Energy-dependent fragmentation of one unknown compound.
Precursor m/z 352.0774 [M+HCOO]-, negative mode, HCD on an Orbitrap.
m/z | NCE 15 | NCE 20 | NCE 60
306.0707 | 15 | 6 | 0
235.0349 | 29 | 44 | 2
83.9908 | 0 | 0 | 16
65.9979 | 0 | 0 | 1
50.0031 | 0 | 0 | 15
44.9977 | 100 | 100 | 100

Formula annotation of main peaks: 306.0707 C14H13FN3O2S-, 235.0349 C11H8FN2OS-, 83.9908 C3H2NS-. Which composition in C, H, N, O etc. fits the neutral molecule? C14H14FN3O2S. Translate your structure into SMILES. O=C(NCc1ccccc1F)c1csc(C(=O)NCC)n1.
